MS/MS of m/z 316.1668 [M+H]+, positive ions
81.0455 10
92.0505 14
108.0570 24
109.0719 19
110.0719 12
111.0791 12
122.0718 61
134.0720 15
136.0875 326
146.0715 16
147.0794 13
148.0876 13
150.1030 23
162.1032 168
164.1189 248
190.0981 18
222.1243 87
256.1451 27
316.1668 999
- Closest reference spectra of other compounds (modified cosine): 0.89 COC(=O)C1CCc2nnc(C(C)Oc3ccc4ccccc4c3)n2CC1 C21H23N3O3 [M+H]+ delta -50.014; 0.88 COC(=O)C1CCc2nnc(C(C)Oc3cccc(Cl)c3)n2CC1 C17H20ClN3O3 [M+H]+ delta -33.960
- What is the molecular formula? C17H21N3O3
- MS2 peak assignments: 164.1189 C9H14N3+, 162.1032 C9H12N3+, 136.0875 C7H10N3+
- Tentative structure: COC(=O)C1CCc2nnc(CCOc3ccccc3)n2CC1
- What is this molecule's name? methyl 3-(2-phenoxyethyl)-5H,6H,7H,8H,9H-[1,2,4]triazolo[4,3-a]azepine-7-carboxylate
- Instrument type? Bruker timsTOF Pro 2
- CE: 20/40/60 eV combined
- CCS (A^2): 177.2
